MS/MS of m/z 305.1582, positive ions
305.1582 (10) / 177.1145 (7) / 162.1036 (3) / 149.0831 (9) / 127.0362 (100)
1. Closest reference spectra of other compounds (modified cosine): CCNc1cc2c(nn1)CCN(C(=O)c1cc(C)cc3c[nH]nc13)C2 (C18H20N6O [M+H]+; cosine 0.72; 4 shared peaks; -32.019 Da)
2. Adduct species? [M+H]+
3. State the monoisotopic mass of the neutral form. 304.1500
4. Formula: C16H18F2N4
5. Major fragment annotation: 177.1145 C9H13N4+; 149.0831 C7H9N4+; 127.0362 C7H5F2+
6. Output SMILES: Fc1ccc(CNc2cc(N3CCCCC3)ncn2)cc1F
7. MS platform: Bruker timsTOF Pro 2
8. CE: 40 eV
9. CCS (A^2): 173.4
